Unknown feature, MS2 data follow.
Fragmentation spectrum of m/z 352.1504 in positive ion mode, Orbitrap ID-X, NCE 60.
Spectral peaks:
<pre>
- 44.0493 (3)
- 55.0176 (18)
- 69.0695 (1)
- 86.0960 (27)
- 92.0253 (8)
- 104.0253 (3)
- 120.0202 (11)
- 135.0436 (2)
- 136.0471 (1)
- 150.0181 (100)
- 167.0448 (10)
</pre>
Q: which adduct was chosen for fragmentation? [M+H]+. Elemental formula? C16H21N3O6. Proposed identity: N-((4-nitrophenyl)carbonyl)-beta-alanylleucine. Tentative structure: CC(C)CC(NC(=O)CCNC(=O)c1ccc([N+](=O)[O-])cc1)C(=O)O.
